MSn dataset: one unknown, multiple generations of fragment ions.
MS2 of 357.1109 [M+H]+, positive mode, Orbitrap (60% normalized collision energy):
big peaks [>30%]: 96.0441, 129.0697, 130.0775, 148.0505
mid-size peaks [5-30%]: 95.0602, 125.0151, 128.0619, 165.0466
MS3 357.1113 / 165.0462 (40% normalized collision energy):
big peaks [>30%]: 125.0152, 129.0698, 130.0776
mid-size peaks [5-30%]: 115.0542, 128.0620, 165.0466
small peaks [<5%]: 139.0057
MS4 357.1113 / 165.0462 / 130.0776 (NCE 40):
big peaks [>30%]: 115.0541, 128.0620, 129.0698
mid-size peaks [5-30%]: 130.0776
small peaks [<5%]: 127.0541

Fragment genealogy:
C18H18ClN4O2+, minus C8H8N4O2 gives C10H10Cl+, minus Cl gives C10H10+
Candidate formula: C18H17ClN4O2. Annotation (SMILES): O=C(Cn1nc2ccccn2c1=O)N1CCCC1c1ccccc1Cl.
